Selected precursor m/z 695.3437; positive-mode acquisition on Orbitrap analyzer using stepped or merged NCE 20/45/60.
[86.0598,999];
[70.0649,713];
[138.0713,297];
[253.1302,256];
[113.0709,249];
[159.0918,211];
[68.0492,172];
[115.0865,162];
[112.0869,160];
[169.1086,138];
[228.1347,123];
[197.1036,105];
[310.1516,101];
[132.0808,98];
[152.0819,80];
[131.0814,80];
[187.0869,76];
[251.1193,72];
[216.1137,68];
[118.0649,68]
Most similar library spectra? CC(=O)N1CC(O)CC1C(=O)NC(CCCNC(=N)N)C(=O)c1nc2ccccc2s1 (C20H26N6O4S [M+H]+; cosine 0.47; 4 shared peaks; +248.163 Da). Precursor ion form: [M+H]+. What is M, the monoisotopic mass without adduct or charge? 694.3351. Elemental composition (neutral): C33H43FN10O6. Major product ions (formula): 159.0918 C10H11N2+; 138.0713 C8H9FN+; 113.0709 C5H9N2O+; 86.0598 C4H8NO+; 70.0649 C4H8N+. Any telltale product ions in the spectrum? 159.0918 = tryptophan immonium; 70.0649 = pyrrolinium (proline/pyrrolidine immonium). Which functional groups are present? amide, alcohol, primary amine, guanidine, benzene ring, indole, pyrrolidine. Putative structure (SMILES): NC(=O)C(Cc1c[nH]c2ccccc12)NC(=O)CNC(=O)C(CCCN=C(N)N)NC(=O)C1CC(O)CN1C(=O)C(N)Cc1ccc(F)cc1. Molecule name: Nemifitide.
